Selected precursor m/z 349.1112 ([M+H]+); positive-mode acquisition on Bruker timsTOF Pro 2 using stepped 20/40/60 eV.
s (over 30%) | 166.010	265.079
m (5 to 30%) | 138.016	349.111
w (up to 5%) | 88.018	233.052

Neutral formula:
C16H14F2N4O3
Identify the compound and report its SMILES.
COC1CC(c2nc(C)no2)N(C(=O)c2c(F)cc(C#N)cc2F)C1
